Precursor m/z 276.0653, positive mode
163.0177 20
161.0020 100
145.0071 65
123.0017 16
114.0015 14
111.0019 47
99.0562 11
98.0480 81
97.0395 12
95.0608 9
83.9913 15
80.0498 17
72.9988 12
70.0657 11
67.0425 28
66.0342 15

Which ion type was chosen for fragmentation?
[M+H]+
Neutral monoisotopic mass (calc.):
275.0576
Formula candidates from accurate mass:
C7H7F2N7O3 (+0.7 ppm), C9H13N3O5S (+1.6 ppm), C7H15F2N3O2S2 (+2.4 ppm), C10H9N7OS (-3.3 ppm); 43 CHNOPSFCl formulas within 10 ppm
Which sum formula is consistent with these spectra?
C9H13N3O5S
Label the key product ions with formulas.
161.0020 C4H5N2O3S+, 145.0071 C4H5N2O2S+, 98.0480 C4H6N2O+
RDB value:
5
What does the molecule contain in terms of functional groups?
carboxylic acid; sulfonamide
Report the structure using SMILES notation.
C=CCN(CC(=O)O)S(=O)(=O)c1c(N)noc1C
MS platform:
Bruker timsTOF Pro 2
Which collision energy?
40 eV
Collision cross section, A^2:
154.7
